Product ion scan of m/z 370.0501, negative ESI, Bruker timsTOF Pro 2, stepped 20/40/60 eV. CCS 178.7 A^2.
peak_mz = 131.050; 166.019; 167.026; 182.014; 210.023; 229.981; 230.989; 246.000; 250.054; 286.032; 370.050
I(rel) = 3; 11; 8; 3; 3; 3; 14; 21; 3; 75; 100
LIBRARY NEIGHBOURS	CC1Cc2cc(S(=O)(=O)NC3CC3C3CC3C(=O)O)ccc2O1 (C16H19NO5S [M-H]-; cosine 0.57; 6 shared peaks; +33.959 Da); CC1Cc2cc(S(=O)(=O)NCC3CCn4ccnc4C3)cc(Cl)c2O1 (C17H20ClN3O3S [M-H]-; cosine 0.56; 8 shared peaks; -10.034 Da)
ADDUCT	[M-H]-
NEUTRAL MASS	371.0570
FORMULA	C14H17ClF3NO3S
GROUPS	sulfonamide, benzene ring, trifluoromethyl, aryl chloride
SMILES	CCC(CC(F)(F)F)NS(=O)(=O)c1cc(Cl)c2c(c1)CC(C)O2
NAME	7-chloro-2-methyl-N-(1,1,1-trifluoropentan-3-yl)-2,3-dihydro-1-benzofuran-5-sulfonamide
